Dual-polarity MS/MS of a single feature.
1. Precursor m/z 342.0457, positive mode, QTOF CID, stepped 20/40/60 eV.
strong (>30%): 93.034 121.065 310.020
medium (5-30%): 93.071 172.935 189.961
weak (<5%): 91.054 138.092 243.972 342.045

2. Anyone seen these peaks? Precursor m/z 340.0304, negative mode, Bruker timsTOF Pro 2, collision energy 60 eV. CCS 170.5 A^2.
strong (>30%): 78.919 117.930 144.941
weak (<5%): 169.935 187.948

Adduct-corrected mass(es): 341.0384 from 342.0457 as [M+H]+; 341.0377 from 340.0304 as [M-H]-.
FORMULA: C13H16BrN3O3
FRAGMENTS: from the [M-H]- precursor, 169.935 C4HBrN3-, 144.941 C3H2BrN2-, 78.919 Br-
SMILES: COC(=O)C1C2CCC(C2)C1NC(=O)c1[nH]ncc1Br
